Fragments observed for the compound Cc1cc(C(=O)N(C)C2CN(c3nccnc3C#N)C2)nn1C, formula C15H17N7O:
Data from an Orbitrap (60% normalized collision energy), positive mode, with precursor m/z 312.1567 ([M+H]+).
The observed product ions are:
strong (>30%): 141.066 159.066 123.055
medium (5-30%): 132.055 133.051 136.087 150.066 105.044 97.039 109.076
weak (<5%): 94.040 54.034 80.049 131.035 110.084 178.098 119.047 123.091
